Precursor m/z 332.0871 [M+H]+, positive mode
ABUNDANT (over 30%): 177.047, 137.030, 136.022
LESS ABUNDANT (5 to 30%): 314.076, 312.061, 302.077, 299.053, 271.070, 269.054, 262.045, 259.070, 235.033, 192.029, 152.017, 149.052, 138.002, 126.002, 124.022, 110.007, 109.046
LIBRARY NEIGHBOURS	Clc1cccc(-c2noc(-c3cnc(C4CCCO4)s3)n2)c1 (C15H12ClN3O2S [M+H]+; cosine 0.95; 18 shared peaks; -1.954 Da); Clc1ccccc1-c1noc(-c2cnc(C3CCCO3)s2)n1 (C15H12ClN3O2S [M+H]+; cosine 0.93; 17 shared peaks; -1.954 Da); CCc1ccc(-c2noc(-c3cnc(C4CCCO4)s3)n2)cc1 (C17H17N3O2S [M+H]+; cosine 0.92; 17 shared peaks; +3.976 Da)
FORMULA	C16H14FN3O2S
PRECURSOR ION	C16H15FN3O2S+
SMILES	Cc1cc(-c2noc(-c3cnc(C4CCCO4)s3)n2)ccc1F
NAME	3-(4-fluoro-3-methylphenyl)-5-[2-(oxolan-2-yl)-1,3-thiazol-5-yl]-1,2,4-oxadiazole
INSTRUMENT	Bruker timsTOF Pro 2
COLLISION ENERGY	40 eV
CCS	182.8
